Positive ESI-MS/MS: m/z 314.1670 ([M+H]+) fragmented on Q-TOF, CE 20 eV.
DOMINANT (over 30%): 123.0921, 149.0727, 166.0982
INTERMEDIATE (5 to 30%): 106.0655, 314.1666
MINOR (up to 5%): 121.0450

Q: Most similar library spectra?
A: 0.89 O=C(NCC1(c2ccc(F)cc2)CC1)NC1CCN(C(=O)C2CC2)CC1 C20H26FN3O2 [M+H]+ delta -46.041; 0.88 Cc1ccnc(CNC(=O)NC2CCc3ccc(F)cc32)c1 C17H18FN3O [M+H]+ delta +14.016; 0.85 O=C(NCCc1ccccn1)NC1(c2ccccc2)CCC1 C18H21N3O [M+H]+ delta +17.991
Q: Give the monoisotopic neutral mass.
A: 313.1590
Q: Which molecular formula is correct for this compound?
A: C18H20FN3O
Q: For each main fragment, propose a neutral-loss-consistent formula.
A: 166.0982 C8H12N3O+, 149.0727 C8H9N2O+, 123.0921 C7H11N2+, 121.0450 C8H6F+, 106.0655 C7H8N+
Q: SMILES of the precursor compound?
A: O=C(NCCc1ccccn1)NC1(c2ccc(F)cc2)CCC1
